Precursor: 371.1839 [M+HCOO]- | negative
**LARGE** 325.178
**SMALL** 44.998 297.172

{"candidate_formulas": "C17H22N6O (+0.6 ppm), C17H30N2S2 (+2.0 ppm), C15H32FO2PS (+3.8 ppm); 17 CHNOPSFCl formulas within 5 ppm", "formula": "C17H22N6O", "fragments": "325.178 C17H21N6O-", "smiles": "CCn1nnnc1-c1cccc(NC(=O)N2CCC(C3CC3)C2)c1", "instrument": "Orbitrap ID-X", "collision_energy": "NCE 20%"}
